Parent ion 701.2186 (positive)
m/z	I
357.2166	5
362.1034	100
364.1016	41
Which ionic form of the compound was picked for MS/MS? [2M+Na]+
Deduce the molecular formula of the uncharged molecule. C19H18ClN3O
Instrument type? Bruker timsTOF Pro 2
Collision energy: 20 eV
Collision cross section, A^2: 268.5
